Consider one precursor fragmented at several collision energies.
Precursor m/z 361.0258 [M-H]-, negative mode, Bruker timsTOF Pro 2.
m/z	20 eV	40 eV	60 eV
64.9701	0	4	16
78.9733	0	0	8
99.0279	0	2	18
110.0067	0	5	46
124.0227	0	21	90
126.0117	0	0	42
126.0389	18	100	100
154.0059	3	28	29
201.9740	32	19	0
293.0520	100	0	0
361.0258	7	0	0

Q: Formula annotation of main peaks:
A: 201.9740 C7H5ClNO2S-; 124.0227 C6H6NS-; 110.0067 C5H4NS-; 64.9701 HO2S-
Q: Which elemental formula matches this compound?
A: C14H16ClFN2O2S2
Q: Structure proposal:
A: C(c1cc(Cl)ccc1F)S(=O)(=O)NCCc1ncc(CC)s1
